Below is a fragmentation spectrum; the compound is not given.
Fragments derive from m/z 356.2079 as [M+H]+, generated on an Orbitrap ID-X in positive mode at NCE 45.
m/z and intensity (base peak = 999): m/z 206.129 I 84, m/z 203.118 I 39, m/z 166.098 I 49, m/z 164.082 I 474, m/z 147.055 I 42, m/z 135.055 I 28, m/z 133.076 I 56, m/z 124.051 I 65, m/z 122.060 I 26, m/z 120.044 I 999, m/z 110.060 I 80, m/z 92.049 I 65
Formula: C19H25N5O2. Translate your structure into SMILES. CCCOc1nccnc1N1CCC(N(C)C(=O)c2ccc(C)nc2)C1. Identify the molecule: N,6-DIMETHYL-N-[1-(3-PROPOXYPYRAZIN-2-YL)PYRROLIDIN-3-YL]PYRIDINE-3-CARBOXAMIDE.
